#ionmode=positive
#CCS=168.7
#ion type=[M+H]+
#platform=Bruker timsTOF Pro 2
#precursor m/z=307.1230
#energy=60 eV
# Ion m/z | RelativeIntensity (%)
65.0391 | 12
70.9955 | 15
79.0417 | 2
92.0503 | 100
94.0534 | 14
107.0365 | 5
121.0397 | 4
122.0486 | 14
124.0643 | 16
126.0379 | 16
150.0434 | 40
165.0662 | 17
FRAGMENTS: 165.0662 C8H9N2O2+; 150.0434 C7H6N2O2+; 92.0503 C6H6N+
FORMULA: C14H18N4O2S
GROUPS: methoxy, urea, pyridine, thiazole
SMILES: CCc1nc(CNC(=O)Nc2nc(C)ccc2OC)cs1
